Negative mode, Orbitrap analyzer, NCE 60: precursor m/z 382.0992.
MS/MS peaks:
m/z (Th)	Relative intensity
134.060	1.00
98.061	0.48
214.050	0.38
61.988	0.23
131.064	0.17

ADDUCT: [M+Cl]-
FORMULA: C17H21N3O3S
FRAGMENTS: 214.050 C12H8NO3-, 98.061 C5H8NO-
SMILES: CCN=C1SC(CC(=O)Nc2ccc(C(C)=O)cc2)C(=O)N1CC
